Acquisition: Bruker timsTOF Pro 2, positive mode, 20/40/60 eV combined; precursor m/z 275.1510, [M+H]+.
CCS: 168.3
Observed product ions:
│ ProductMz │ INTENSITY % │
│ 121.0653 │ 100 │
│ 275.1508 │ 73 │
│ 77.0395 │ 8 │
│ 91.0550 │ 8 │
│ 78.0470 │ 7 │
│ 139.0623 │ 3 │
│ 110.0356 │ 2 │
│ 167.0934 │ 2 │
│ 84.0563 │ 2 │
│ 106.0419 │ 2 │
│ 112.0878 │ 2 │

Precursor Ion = C14H19N4O2+
Formula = C14H18N4O2
Rdbe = 8
Groups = amide, methoxy, benzene ring
Name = 1-ethyl-N-[(4-methoxyphenyl)methyl]-4-methyl-1H-1,2,3-triazole-5-carboxamide
Smiles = CCn1nnc(C)c1C(=O)NCc1ccc(OC)cc1
